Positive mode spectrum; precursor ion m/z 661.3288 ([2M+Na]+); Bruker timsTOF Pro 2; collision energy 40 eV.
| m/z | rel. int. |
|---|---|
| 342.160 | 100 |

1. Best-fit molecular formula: C17H22FN3O2
